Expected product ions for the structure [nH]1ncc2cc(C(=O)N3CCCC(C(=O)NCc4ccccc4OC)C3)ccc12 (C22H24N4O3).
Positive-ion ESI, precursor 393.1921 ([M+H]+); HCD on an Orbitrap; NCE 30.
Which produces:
```
91.054: 3
93.069: 3
121.064: 100
145.039: 58
249.160: 3
256.108: 14
```
